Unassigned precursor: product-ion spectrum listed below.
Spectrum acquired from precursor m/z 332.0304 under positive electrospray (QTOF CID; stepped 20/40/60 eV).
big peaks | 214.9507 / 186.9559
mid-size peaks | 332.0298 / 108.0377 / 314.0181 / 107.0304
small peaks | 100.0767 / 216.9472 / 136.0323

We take [M+H]+, so the intact neutral weighs 332.0304 - 1.0073 = 331.0231 Da.
The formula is C13H15BrFNO3 (+3.6 ppm, RDBE 6).
The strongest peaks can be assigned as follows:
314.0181 C13H14BrFNO2+, loss of water (H2O)
214.9507 C8H5BrFO+, loss of C5H11NO2
186.9559 C7H5BrF+, loss of C6H11NO3
108.0377 C7H5F+, loss of C6H11BrNO3
107.0304 C7H4F+, loss of C6H12BrNO3
100.0767 C5H10NO+, loss of C8H6BrFO2
Substructures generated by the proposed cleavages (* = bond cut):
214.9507 *C(=O)c1c(F)ccc(Br)c1C
186.9559 *c1c(F)ccc(Br)c1C
108.0377 *c1ccc(F)c(*)c1C
107.0304 *c1ccc(F)c(*)c1C
It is (3R,5S)-1-(3-bromo-6-fluoro-2-methylbenzoyl)piperidine-3,5-diol, C13H15BrFNO3; SMILES string Cc1c(Br)ccc(F)c1C(=O)N1CC(O)CC(O)C1.
